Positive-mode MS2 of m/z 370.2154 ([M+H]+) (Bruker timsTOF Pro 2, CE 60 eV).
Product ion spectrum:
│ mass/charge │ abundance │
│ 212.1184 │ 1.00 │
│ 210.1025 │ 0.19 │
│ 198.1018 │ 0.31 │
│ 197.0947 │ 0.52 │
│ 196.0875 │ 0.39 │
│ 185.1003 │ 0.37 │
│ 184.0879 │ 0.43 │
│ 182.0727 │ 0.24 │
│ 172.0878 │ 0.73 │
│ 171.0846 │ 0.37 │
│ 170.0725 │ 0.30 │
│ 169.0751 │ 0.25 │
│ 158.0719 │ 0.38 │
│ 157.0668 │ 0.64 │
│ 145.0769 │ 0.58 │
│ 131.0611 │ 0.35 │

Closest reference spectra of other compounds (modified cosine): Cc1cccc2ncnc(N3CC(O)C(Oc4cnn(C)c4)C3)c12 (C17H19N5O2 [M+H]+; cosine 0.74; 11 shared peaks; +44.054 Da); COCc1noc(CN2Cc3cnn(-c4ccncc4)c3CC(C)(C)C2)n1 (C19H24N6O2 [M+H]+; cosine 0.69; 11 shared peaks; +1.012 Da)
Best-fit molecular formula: C19H24FN7
Mass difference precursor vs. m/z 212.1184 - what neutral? C6H11FN4
Q: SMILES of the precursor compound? CC1(C)Cc2c(cnn2-c2ccncc2)CN(Cc2ncnn2CCF)C1
